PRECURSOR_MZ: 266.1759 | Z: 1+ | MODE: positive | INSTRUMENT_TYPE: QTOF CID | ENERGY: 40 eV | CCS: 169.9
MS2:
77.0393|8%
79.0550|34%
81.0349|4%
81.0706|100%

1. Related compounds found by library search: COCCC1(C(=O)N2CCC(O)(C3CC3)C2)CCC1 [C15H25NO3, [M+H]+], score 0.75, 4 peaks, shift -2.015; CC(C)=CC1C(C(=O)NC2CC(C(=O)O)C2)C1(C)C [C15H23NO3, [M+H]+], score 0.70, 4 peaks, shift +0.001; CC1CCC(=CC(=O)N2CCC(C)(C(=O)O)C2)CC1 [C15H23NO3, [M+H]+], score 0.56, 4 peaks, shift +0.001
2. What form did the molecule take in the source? [M+H]+
3. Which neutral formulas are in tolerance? C12H24FNO4 (-1.2 ppm), C15H23NO3 (+3.1 ppm), C10H24ClN5O (+6.4 ppm), C8H20FN7O2 (+8.9 ppm); 9 CHNOPSFCl formulas within 10 ppm
4. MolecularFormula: C15H23NO3
5. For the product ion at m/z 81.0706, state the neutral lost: C9H15NO3
6. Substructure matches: amide, furan
7. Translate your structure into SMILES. CC(C)OC1CC(NC(=O)Cc2ccoc2)C1(C)C
